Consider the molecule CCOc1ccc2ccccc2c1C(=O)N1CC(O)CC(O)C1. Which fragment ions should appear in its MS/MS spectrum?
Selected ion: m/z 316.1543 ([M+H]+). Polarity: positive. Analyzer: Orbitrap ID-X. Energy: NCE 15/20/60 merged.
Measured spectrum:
316.155  3 = C18H22NO4+ | 199.075  100 = C13H11O2+
181.065  4 = C13H9O+ | 171.044  66 = C11H7O2+
143.049  21 = C10H7O+ | 115.054  16 = C9H7+
100.076  2 = C5H10NO+
